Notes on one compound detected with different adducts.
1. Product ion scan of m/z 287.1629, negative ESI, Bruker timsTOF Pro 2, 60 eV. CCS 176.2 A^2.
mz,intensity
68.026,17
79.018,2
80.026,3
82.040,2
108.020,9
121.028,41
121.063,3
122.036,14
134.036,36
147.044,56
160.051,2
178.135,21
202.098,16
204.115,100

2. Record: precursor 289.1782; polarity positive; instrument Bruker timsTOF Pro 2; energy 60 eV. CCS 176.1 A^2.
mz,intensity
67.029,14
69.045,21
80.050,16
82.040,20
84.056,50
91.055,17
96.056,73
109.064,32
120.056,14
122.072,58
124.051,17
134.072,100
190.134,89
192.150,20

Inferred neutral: 288.1702 from 287.1629 as [M-H]-, 288.1709 from 289.1782 as [M+H]+
1. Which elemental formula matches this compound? C14H20N6O
2. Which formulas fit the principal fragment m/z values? from the [M-H]- precursor, 204.115 C11H14N3O-; 178.135 C10H16N3-; 134.036 C6H4N3O-; 122.036 C5H4N3O-; 68.026 C2H2N3-
3. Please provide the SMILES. O=C(Cn1cncn1)Nc1cc(C2CCCCCC2)[nH]n1
